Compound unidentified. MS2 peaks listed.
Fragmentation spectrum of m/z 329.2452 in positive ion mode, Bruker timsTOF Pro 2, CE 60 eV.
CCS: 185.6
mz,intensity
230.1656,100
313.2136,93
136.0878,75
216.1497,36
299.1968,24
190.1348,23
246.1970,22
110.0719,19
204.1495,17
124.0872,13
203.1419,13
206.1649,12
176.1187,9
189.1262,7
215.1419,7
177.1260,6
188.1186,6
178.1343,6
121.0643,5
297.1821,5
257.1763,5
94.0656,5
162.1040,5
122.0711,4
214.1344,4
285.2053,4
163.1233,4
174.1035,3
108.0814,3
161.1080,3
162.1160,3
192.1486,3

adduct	[M+H]+
formula	C18H28N6
rdbe	8
smiles	n1c(C(C)(C)C)cc(N2CCC(c3nncn3C)C2)nc1C(C)C
